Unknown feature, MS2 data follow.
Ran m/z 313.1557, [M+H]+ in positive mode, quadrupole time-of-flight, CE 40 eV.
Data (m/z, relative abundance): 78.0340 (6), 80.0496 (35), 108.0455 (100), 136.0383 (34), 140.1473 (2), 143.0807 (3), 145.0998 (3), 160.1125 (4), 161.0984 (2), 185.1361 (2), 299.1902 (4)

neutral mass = 312.1474
precursor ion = C18H21N2O3+
fragments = 160.1125 C11H14N+; 108.0455 C6H6NO+; 80.0496 C5H6N+; 78.0340 C5H4N+
formula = C18H20N2O3
rdbe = 10
groups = amide, benzene ring, pyridine
smiles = O=C(Cn1ccccc1=O)Nc1cccc(OC2CCCC2)c1
